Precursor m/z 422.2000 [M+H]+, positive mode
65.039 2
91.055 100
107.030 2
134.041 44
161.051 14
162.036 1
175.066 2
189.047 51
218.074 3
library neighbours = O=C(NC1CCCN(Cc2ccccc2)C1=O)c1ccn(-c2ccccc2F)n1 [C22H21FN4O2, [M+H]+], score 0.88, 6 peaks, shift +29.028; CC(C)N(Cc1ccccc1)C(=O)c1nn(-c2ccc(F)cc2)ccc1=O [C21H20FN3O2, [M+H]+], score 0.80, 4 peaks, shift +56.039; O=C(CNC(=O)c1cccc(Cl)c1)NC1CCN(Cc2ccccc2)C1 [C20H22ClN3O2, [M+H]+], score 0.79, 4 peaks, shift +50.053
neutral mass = 421.1914
candidate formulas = C23H24FN5O2 (+3.1 ppm), C20H28FN5O2S (-4.9 ppm), C18H35Cl2F2NO3 (-8.3 ppm), C13H34Cl2N7O2P (+9.2 ppm); 112 CHNOPSFCl formulas within 10 ppm
formula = C23H24FN5O2
precursor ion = C23H25FN5O2+
smiles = CN(Cc1ccccc1)C(=O)N1CCN(C(=O)c2cncn2-c2ccc(F)cc2)CC1
name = N-benzyl-4-[1-(4-fluorophenyl)-1H-imidazole-5-carbonyl]-N-methylpiperazine-1-carboxamide
instrument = Bruker timsTOF Pro 2
collision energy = 60 eV
ccs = 193.6
